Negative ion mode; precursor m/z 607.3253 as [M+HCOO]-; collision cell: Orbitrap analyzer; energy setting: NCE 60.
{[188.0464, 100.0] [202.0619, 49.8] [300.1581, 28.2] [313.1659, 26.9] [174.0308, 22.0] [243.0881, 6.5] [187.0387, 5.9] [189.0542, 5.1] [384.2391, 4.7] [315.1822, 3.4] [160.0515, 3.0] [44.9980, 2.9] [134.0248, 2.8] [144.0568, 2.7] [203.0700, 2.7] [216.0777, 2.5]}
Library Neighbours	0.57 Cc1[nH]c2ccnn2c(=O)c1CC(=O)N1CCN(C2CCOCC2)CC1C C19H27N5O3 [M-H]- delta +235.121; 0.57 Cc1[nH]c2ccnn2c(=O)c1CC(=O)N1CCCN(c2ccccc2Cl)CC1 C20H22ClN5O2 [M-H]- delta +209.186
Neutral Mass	562.3268
Candidate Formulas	C20H47FN8O7S (-0.3 ppm), C31H42N6O4 (+0.6 ppm), C30H47ClN4O4 (-2.6 ppm), C32H43FN6S (+3.0 ppm); 123 CHNOPSFCl formulas within 5 ppm
Formula	C31H42N6O4
Fragments	315.1822 C17H23N4O2-; 202.0619 C10H8N3O2-; 188.0464 C9H6N3O2-; 187.0387 C9H5N3O2-
Rdbe	14
Smiles	COc1cc2c(N3CCN(C(=O)Nc4ccc(OC(C)C)cc4)CC3)ncnc2cc1OCCCN1CCCCC1
Name	Tandutinib
